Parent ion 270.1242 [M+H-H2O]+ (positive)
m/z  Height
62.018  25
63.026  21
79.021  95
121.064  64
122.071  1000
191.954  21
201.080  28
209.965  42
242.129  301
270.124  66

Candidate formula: C15H17N3O3
From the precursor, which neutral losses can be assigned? CO (carbon monoxide) to 242.129
Functional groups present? amide, alcohol, methoxy, benzene ring, pyrazole
Structure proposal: COc1cccc(C(O)C(=O)N2CCc3cn[nH]c3C2)c1
Instrument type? Orbitrap ID-X
Energy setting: 20% (normalized)
